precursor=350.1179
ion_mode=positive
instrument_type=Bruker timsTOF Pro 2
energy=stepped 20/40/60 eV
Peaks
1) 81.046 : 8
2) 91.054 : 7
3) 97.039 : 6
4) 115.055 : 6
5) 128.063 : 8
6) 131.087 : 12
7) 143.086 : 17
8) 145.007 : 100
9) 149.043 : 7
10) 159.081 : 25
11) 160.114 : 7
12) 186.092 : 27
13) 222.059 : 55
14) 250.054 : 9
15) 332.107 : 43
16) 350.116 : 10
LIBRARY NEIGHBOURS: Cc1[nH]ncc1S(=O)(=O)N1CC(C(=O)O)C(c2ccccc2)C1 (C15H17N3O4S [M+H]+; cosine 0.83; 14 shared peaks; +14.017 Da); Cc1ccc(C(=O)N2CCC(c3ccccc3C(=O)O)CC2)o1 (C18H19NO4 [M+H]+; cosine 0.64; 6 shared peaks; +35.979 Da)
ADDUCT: [M+H]+
FORMULA: C16H19N3O4S
FRAGMENTS: 332.107 C16H18N3O3S+, 222.059 C11H12NO2S+, 145.007 C4H5N2O2S+
NAME: rac-(3R,4S)-1-[(1-methyl-1H-pyrazol-4-yl)sulfonyl]-4-(3-methylphenyl)pyrrolidine-3-carboxylic acid
SMILES: Cc1cccc(C2CN(S(=O)(=O)c3cnn(C)c3)CC2C(=O)O)c1
